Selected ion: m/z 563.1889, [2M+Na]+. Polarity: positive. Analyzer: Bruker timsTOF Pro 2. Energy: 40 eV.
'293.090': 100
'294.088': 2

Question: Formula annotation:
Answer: C15H14N2O3
Question: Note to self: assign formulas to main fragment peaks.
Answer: 293.090 C15H14N2NaO3+
